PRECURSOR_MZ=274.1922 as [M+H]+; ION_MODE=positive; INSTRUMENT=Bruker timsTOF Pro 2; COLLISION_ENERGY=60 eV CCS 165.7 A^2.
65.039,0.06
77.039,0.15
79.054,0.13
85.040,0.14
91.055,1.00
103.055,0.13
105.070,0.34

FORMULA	C16H23N3O
SMILES	Cc1nnc(CNC(Cc2ccccc2)C(C)(C)C)o1
